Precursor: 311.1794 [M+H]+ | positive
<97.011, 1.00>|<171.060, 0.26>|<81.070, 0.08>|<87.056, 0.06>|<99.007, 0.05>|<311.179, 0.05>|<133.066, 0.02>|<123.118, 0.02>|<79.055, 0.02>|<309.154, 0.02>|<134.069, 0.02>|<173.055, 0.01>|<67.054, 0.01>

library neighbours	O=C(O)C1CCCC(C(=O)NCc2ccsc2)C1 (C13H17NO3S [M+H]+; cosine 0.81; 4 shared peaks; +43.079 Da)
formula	C16H26N2O2S
precursor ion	C16H27N2O2S+
smiles	c1csc(CNC(=O)CNC(C)(CO)C2CCCCC2)c1
instrument	Bruker timsTOF Pro 2
collision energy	stepped 20/40/60 eV
ccs	179.8
